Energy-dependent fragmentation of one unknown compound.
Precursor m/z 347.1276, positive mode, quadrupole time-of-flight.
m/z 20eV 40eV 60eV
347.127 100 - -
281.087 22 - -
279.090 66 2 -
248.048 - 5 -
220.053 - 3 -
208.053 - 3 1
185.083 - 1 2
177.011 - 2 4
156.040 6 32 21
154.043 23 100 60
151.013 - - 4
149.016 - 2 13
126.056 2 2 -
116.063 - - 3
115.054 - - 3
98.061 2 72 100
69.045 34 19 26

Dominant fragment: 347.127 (C17H20ClN4O2+) at low energy, 98.061 (C5H8NO+) at high energy.
Adduct	[M+H]+
Fragments	279.090 C14H16ClN2O2+, 154.043 C8H9ClN+, 149.016 C9H6Cl+, 98.061 C5H8NO+, 69.045 C3H5N2+
Formula	C17H19ClN4O2
Smiles	O=C(NCCn1ccnc1)C1CC(=O)N(C)C1c1cccc(Cl)c1
